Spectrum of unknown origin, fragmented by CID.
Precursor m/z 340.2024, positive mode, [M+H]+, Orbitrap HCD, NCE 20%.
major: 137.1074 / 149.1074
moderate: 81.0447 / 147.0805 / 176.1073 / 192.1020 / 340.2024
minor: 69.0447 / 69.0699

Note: [M+H]+ assumed; M = 340.2024 - 1.0073 = 339.1951 Da.
Candidate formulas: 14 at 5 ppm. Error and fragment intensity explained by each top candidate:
C20H25N3O2 +1.3 ppm, 100%
C17H26FN3O3 -2.1 ppm, 100%
C15H26ClN7 +3.8 ppm, 87%
Tied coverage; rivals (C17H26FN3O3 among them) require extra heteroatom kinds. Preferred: C20H25N3O2, +1.3 ppm, RDBE 10.
Going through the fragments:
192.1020 C11H14NO2+, loss of C9H12N2
176.1073 C11H14NO+, loss of C9H12N2O
149.1074 C9H13N2+, loss of C11H13NO2
147.0805 C10H11O+, loss of C10H15N3O
137.1074 C8H13N2+, loss of C12H13NO2
81.0447 C4H5N2+, loss of C16H21NO2
69.0447 C3H5N2+, loss of C17H21NO2
Fragment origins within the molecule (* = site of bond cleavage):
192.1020 *NC(=O)C1CCc2cccc(OC)c21
176.1073 *CNC(=O)C1CCc2cccc(*)c21
149.1074 *Cc1cnn(CC2CCC2)c1
147.0805 *C1CCc2cccc(OC)c21
All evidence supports C20H25N3O2 with the connectivity C1(Cn2cc(CNC(=O)C3CCc4cccc(OC)c43)cn2)CCC1.
